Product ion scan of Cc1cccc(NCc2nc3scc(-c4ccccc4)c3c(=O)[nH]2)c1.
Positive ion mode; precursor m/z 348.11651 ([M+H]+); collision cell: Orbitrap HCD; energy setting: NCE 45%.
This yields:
107.07282; 8 C7H9N+
120.08064; 18 C8H10N+
146.05992; 3
147.09149; 3
202.03207; 2
214.03207; 100
229.04309; 10 C12H9N2OS+
241.04300; 49 C13H9N2OS+
316.06656; 3 C19H12N2OS+
331.08981; 14 C20H15N2OS+
